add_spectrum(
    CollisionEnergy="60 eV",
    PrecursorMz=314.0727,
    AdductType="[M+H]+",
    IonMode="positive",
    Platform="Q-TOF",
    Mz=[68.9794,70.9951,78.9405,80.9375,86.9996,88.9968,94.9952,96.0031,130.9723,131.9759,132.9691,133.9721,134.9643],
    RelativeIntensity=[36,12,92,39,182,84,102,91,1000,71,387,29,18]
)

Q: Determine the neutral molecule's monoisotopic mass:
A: 313.0652
Q: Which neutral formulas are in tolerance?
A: C11H10ClF2N7 (0.0 ppm), C13H16ClN3O2S (+0.8 ppm), C14H17ClNO3P (+6.3 ppm), C14H11N5O2S (+6.6 ppm), C8H16FN5O3S2 (-7.8 ppm); 63 CHNOPSFCl formulas within 10 ppm
Q: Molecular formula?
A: C13H16ClN3O2S
Q: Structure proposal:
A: Cc1cc(NC(=O)C(C)N(C)Cc2ccc(Cl)s2)on1
Q: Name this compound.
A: 2-{[(5-chlorothiophen-2-yl)methyl](methyl)amino}-N-(3-methyl-1,2-oxazol-5-yl)propanamide
